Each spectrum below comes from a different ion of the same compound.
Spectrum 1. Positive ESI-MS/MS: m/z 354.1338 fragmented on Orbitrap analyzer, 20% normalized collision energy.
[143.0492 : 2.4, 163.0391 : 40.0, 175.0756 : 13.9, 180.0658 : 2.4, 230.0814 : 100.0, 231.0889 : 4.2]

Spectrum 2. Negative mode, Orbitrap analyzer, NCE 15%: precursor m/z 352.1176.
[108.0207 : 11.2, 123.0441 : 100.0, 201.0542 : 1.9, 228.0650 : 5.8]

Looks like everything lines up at 353.1265 from 354.1338 as [M+H]+; 353.1249 from 352.1176 as [M-H]- neutral.
- Anyone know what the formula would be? C20H19NO5
- Fragment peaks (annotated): from the [M+H]+ precursor, 231.0889 C13H13NO3+, 230.0814 C13H12NO3+, 175.0756 C11H11O2+, 163.0391 C9H7O3+
- Translate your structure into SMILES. COC(=O)c1ccc(C(=O)NCC#CCOc2ccccc2OC)cc1
